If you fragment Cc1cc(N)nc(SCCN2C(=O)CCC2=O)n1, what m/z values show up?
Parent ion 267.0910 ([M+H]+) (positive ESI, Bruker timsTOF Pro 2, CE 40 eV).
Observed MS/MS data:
| m/z | rel. int. | ion |
|---|---|---|
| 126.0555 | 100 | C6H8NO2+ |
| 98.0606 | 40 | C5H8NO+ |
| 142.0440 | 30 | C5H8N3S+ |
| 108.0564 | 8 | C5H6N3+ |
| 168.0592 | 3 | C7H10N3S+ |
| 125.0166 | 2 | C5H5N2S+ |
